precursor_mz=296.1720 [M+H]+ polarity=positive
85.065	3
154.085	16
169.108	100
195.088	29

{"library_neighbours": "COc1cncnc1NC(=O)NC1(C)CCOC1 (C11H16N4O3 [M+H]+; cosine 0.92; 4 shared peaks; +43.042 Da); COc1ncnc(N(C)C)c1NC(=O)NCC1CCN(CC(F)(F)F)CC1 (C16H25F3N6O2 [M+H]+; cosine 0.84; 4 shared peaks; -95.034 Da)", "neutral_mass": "295.1644", "candidate_formulas": "C13H21N5O3 (+1.0 ppm), C11H23F2N5S (+1.7 ppm), C11H26N3O4P (-4.6 ppm); 6 CHNOPSFCl formulas within 5 ppm", "formula": "C13H21N5O3", "precursor_ion": "C13H22N5O3+", "groups": "methoxy; urea; pyrimidine", "smiles": "COc1ncnc(N(C)C)c1NC(=O)NC1(C)CCOC1", "instrument": "Orbitrap ID-X", "collision_energy": "NCE 30%"}
